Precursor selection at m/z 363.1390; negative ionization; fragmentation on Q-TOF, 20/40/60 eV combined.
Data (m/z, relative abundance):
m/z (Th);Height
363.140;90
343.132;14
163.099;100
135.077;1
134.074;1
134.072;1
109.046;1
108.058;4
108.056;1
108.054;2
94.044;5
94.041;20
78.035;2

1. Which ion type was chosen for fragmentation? [M-H]-
2. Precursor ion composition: C16H17F2N6O2-
3. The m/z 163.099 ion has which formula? C8H11N4-
4. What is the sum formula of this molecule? C16H18F2N6O2
5. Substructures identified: aniline nitrogen; urea; pyridine; piperazine; pyrimidine
6. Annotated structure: O=C(Nc1cccnc1OCC(F)F)N1CCN(c2ncccn2)CC1
